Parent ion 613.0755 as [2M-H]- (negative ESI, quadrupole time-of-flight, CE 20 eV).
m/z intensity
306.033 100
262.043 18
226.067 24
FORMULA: C15H11ClFNO3
PRECURSOR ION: C30H21Cl2F2N2O6-
FRAGMENTS: 226.067 C14H9FNO-
GROUPS: carboxylic acid, amide, benzene ring, aryl fluoride, aryl chloride
SMILES: c1cc(CC(=O)O)cc(NC(=O)c2ccc(F)cc2Cl)c1
